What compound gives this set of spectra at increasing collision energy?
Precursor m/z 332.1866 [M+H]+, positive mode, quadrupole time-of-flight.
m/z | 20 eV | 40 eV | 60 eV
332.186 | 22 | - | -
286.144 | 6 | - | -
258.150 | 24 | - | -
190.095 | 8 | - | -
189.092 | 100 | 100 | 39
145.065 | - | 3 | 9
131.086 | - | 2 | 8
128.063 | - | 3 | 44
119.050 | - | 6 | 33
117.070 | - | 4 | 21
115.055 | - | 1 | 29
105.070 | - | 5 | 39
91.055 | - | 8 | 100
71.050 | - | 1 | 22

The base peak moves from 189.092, C12H13O2+, at the lowest energy to 91.055, C7H7+, at the highest.
- Assigned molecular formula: C19H25NO4
- SMILES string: CCOC(=O)C1CCCN1C(=O)c1cccc(C2CCCOC2)c1
